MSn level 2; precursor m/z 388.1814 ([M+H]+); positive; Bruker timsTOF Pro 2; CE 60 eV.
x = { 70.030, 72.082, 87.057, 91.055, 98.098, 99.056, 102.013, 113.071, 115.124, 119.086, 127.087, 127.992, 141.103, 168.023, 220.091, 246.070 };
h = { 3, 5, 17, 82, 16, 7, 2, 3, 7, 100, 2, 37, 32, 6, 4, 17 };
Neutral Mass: 387.1729
Candidate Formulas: C13H27F2N5O4S (-2.7 ppm), C19H25N5O2S (+3.2 ppm), C16H29ClF3N3S (+4.8 ppm); 80 CHNOPSFCl formulas within 10 ppm
Formula: C19H25N5O2S
Fragments: 246.070 C12H12N3OS+; 141.103 C7H13N2O+; 127.992 C3H2N3OS+; 119.086 C9H11+; 87.057 C3H7N2O+
Diagnostic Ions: 72.082 = valine immonium
Rdbe: 10
Groups: lactam; urea; benzene ring; piperazine
Smiles: CC(C)C1C(=O)NCCN1C(=O)Nc1nnc(C(C)(C)c2ccccc2)s1
